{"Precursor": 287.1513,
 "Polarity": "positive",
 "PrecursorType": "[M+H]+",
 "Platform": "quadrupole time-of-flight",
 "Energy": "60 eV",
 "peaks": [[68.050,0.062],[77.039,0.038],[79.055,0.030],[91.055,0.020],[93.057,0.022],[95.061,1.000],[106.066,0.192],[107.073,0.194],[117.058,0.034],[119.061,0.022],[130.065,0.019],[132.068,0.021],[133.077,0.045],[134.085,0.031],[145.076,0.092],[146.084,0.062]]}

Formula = C15H18N4O2
Smiles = Cc1c[nH]nc1CNc1cccc(N2CCOC2=O)c1C
Name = 3-(2-methyl-3-{[(4-methyl-1H-pyrazol-3-yl)methyl]amino}phenyl)-1,3-oxazolidin-2-one
